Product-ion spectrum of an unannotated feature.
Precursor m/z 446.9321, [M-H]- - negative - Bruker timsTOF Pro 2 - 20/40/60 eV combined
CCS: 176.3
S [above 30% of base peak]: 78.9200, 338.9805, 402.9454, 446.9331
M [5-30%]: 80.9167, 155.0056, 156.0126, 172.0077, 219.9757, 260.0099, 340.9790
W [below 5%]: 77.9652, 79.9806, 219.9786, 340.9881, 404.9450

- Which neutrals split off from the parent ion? CO2 (carbon dioxide) to 402.9454
- Chemical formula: C14H13BrN2O6S2
- Report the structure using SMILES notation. c1(C)cc(Br)cc(C(=O)O)c1NS(=O)(=O)c1ccc(S(N)(=O)=O)cc1
